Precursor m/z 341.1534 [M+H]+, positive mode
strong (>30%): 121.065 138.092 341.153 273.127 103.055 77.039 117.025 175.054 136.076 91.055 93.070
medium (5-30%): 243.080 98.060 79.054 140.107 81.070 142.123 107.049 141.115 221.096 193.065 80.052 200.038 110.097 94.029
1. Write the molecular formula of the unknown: C16H24N2O4S
2. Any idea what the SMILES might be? O=S(=O)(N1CCCC1c1ccco1)N1CCOC2CCCCC21
3. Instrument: Bruker timsTOF Pro 2
4. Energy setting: 20/40/60 eV combined
5. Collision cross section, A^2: 167.9
